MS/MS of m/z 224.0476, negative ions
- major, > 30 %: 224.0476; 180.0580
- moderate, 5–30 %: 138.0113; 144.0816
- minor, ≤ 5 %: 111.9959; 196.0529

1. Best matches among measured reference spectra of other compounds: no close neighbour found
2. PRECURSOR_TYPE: [M-H]-
3. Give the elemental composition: C11H12ClNO2
4. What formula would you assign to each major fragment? 180.0580 C10H11ClN-; 144.0816 C10H10N-; 138.0113 C7H5ClN-
5. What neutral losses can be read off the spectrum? CO2 (carbon dioxide) to 180.0580
6. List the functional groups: carboxylic acid, pyridine, aryl chloride
7. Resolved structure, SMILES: CC1(C)C(C(=O)O)C1c1ccncc1Cl
8. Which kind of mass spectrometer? Orbitrap ID-X
9. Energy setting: 20% (normalized)
